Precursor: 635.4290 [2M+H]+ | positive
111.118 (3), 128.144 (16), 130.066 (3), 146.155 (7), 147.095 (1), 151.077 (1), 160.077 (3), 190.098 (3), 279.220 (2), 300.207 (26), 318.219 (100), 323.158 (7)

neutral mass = 317.2103
formula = C18H27N3O2
smiles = N(C(=O)NCC(C)(C)C(O)C(C)C)C(C)c1cccc(C#N)c1
name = 1-[1-(3-cyanophenyl)ethyl]-3-(3-hydroxy-2,2,4-trimethylpentyl)urea
instrument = Bruker timsTOF Pro 2
collision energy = 20/40/60 eV combined
ccs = 251.4
